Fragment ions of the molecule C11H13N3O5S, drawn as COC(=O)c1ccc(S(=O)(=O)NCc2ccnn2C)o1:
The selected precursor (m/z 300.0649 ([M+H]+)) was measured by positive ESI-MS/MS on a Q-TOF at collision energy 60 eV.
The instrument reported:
intense (> 30 %)	95.0614 [C5H7N2+] 110.0721 [C5H8N3+]
moderate (5–30 %)	83.0618 [C4H7N2+] 96.0566 [C4H6N3+] 85.0294 [C4H5O2+] 113.0238 [C5H5O3+] 81.0459 [C4H5N2+]
faint (≤ 5 %)	93.0458 [C5H5N2+] 82.0542 [C4H6N2+]
CCS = 156.7
